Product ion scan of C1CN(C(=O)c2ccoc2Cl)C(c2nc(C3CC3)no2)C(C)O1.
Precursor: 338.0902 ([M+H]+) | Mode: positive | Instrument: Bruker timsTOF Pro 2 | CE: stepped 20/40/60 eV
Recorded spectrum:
{"msms": [[72.9842, 7], [86.9634, 10], [128.9747, 100], [228.0428, 22], [338.0900, 4]]}
